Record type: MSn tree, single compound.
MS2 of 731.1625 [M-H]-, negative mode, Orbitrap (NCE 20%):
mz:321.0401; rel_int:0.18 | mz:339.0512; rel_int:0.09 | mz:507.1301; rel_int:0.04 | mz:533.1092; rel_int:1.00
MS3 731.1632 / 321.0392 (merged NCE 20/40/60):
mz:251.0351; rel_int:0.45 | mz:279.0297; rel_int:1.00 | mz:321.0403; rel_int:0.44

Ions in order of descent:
C37H31O16-, minus C19H22O10 gives C18H9O6-
formula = C37H32O16
class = 2-arylbenzofuran flavonoids
smiles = COC(=O)C(Cc1ccc(O)c(O)c1)OC(=O)C1c2c(C=CC(=O)OC(Cc3ccc(O)c(O)c3)C(=O)O)ccc(O)c2OC1c1ccc(O)c(O)c1
name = 9''-Methyl salvianolate B
